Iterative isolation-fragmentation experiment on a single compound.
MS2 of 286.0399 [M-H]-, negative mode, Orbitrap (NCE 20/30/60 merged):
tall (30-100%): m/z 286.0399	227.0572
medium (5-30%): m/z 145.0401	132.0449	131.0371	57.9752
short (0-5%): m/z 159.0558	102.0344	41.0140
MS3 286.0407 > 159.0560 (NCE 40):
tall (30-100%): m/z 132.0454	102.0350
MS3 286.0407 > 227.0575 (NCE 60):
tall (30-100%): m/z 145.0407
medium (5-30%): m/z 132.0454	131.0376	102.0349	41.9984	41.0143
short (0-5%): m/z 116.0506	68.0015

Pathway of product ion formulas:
C12H8N5O2S- -(C3HN3OS)-> C9H7N2O-
C12H8N5O2S- -(CHNS)-> C11H7N4O2-
- Which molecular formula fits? C12H9N5O2S
- Give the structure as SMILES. O=C(Cn1ncc2ccccc2c1=O)Nc1nncs1
